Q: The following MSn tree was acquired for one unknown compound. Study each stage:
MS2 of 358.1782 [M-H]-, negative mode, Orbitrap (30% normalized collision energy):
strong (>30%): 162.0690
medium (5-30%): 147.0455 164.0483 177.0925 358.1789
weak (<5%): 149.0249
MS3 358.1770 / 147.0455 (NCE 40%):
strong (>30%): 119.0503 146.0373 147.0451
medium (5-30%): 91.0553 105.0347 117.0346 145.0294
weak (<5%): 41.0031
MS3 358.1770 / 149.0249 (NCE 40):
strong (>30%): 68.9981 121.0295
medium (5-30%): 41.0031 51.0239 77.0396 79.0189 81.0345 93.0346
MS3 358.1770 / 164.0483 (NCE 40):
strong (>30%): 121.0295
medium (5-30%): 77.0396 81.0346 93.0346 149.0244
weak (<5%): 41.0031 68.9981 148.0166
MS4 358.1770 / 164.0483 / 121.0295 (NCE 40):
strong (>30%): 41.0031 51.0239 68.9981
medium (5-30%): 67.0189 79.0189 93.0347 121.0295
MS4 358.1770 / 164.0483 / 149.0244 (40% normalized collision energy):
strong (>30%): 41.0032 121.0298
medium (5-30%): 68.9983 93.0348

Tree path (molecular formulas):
C19H24N3O4-, minus C10H17N3O2 gives C9H7O2-
C19H24N3O4-, minus C10H16N3O gives C9H8O3-, minus C2H3O gives C7H5O2-
C19H24N3O4-, minus C10H16N3O gives C9H8O3-, minus CH3 gives C8H5O3-
formula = C19H25N3O4
smiles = O(C)c1cc2c(cc1OC)CCN(Cc1cn(C)nc1C)C2CC(=O)O
name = 2-{2-[(1,3-dimethyl-1H-pyrazol-4-yl)methyl]-6,7-dimethoxy-1,2,3,4-tetrahydroisoquinolin-1-yl}acetic acid
